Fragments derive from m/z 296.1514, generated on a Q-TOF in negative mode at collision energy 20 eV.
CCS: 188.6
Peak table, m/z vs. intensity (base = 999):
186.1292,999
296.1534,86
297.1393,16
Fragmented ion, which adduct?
[M-H]-
Formulas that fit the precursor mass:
C12H24FNO6 (-0.3 ppm), C16H19N5O (-1.0 ppm), C8H21ClFN9 (-1.9 ppm), C13H25F2NO2S (+4.3 ppm); 18 CHNOPSFCl formulas within 10 ppm
State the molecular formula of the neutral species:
C16H19N5O
What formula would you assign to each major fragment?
186.1292 C13H16N-
Name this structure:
1-[(4aS,9aS)-4a-methyl-2,3,4,4a,9,9a-hexahydro-1H-carbazol-9-yl]-2-(1H-1,2,3,4-tetrazol-1-yl)ethan-1-one
Predicted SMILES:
CC12CCCCC1N(C(=O)Cn1cnnn1)c1ccccc12
